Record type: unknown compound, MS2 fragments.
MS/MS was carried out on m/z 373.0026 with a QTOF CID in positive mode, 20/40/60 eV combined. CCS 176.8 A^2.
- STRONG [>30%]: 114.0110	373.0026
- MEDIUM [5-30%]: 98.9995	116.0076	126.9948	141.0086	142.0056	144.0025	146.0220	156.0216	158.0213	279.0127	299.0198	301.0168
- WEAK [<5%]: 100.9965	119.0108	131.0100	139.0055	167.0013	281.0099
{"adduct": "[M+H]+", "neutral_mass": "371.9947", "fragments": "158.0213 C7H3F3N+; 146.0220 C6H3F3N+", "formula": "C15H8ClF3N2O2S", "smiles": "Clc1ccc2oc(SCC(=O)Nc3ccc(F)c(F)c3F)nc2c1"}
